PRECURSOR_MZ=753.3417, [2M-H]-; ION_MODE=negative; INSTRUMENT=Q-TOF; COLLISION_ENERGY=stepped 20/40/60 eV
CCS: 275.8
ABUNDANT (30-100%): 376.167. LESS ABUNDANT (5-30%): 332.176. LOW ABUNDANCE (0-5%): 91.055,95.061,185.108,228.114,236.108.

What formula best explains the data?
C22H23N3O3
Resolved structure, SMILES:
Cc1cc(C)n(Cc2cccc(C(=O)NC(Cc3ccccc3)C(=O)O)c2)n1
